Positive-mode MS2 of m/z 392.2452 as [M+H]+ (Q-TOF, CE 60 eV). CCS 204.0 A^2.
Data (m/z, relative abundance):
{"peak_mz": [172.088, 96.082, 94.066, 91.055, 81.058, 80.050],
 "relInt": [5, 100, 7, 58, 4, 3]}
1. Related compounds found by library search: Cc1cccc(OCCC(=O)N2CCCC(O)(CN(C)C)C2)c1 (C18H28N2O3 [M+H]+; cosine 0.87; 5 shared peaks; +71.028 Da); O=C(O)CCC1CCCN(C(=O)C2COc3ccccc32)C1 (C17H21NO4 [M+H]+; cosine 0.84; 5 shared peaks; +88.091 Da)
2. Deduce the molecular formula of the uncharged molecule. C23H29N5O
3. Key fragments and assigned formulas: 172.088 C10H10N3+, 96.082 C6H10N+, 94.066 C6H8N+, 91.055 C7H7+, 81.058 C5H7N+
4. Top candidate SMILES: CCCC(NC(=O)CN1CCC(c2nnc3ccccn23)CC1)c1ccccc1
5. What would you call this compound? N-(1-phenylbutyl)-2-(4-{[1,2,4]triazolo[4,3-a]pyridin-3-yl}piperidin-1-yl)acetamide
